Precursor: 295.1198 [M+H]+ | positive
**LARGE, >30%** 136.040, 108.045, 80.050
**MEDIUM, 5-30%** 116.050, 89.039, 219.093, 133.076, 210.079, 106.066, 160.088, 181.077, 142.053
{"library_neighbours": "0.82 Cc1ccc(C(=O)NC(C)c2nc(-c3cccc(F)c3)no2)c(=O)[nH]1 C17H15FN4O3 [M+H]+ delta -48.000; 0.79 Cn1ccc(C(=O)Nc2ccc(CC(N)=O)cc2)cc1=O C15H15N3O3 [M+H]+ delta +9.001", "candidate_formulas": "C16H14N4O2 (+2.9 ppm), C12H19FO7 (+3.5 ppm), C12H22O6S (-4.0 ppm), C13H24ClO3P (-9.0 ppm); 33 CHNOPSFCl formulas within 10 ppm", "formula": "C16H14N4O2", "smiles": "Cc1ccc(C(=O)Nc2ccc(-c3cc[nH]n3)cc2)c(=O)[nH]1", "instrument": "Bruker timsTOF Pro 2", "collision_energy": "60 eV", "ccs": "171.7"}
